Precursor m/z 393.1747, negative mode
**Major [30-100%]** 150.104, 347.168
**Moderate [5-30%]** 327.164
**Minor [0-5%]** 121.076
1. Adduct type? [M+HCOO]-
2. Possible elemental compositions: C18H22F2N4O (+0.9 ppm), C18H30F2S2 (+2.3 ppm), C15H29ClN4OS (+4.1 ppm), C15H28F4O2S (+5.4 ppm); 45 CHNOPSFCl formulas within 10 ppm
3. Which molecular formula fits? C18H22F2N4O
4. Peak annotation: 347.168 C18H21F2N4O-, 150.104 C8H12N3-
5. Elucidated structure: Fc1ccc(C(C)CNC(=O)N2CCC(c3ccn[nH]3)CC2)c(F)c1
6. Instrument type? Bruker timsTOF Pro 2
7. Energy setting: 20 eV
8. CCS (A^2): 187.2
